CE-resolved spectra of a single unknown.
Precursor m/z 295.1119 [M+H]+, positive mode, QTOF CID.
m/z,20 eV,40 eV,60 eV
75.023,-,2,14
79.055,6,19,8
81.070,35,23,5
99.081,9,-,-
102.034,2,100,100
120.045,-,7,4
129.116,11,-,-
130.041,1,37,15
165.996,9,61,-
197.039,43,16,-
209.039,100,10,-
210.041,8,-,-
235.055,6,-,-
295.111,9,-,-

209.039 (C9H9N2O2S+) dominates at low energy and 102.034 (C7H4N+) at high energy.
FRAGMENTS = 209.039 C9H9N2O2S+; 197.039 C8H9N2O2S+; 165.996 C7H4NO2S+; 129.116 C7H15NO+; 102.034 C7H4N+; 81.070 C6H9+; 79.055 C6H7+; 75.023 C6H3+
FORMULA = C14H18N2O3S
NAME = 2-cyano-N-methyl-N-[(oxan-2-yl)methyl]benzene-1-sulfonamide
SMILES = CN(CC1CCCCO1)S(=O)(=O)c1ccccc1C#N
